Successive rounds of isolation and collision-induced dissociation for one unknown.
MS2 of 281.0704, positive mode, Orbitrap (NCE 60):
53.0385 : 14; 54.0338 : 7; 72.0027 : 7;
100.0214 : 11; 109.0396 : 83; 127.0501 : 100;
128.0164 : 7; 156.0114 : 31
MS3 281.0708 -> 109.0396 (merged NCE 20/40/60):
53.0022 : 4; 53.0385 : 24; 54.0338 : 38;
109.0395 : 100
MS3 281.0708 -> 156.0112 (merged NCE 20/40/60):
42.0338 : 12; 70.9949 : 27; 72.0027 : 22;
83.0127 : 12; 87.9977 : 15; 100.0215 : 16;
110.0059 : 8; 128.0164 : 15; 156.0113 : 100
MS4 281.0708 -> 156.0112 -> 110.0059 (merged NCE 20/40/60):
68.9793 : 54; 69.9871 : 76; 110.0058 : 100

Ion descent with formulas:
C11H13N4O3S+ -(C6H8N2O2S)-> C5H5N2O+
C11H13N4O3S+ -(C5H7N3O)-> C6H6NO2S+ -(CH2O2)-> C5H4NS+
Adduct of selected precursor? [M+H]+. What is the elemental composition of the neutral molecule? C11H12N4O3S. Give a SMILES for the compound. O=C(O)c1sc(CNC(=O)c2cc(C)[nH]n2)nc1C.
